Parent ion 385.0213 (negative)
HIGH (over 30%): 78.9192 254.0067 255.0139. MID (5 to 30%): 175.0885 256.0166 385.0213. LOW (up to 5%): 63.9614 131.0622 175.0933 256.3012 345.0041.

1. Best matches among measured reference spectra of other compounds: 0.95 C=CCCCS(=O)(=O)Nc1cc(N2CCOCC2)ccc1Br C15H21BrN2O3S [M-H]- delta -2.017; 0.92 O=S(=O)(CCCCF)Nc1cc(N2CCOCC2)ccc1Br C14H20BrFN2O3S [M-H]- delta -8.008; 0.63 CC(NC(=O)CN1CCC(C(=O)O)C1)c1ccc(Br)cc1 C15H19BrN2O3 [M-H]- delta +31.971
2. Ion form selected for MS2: [M-H]-
3. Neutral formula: C15H19BrN2O3S
4. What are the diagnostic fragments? 78.9192 = bromide
5. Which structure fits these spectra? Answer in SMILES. C#CCCCS(=O)(=O)Nc1cc(N2CCOCC2)ccc1Br
6. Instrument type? Bruker timsTOF Pro 2
7. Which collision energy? 40 eV
8. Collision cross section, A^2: 183.7
